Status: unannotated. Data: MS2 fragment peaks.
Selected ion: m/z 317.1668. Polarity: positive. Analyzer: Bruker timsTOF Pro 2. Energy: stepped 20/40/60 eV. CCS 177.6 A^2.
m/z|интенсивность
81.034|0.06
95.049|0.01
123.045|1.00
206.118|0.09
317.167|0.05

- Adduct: [M+H]+
- Assigned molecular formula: C18H21FN2O2
- Compound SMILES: Cc1cc(C(=O)N2CCC(Nc3ccccc3F)CC2)c(C)o1
